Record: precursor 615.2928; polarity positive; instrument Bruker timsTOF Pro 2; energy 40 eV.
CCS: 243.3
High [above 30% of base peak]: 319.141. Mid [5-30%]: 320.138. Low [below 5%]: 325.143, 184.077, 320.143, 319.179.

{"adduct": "[2M+Na]+", "formula": "C18H20N2O2", "fragments": "319.141 C18H20N2NaO2+", "groups": "alcohol, benzene ring, pyrazole", "smiles": "Cc1cc(C)n(CC(O)COc2ccc3ccccc3c2)n1"}
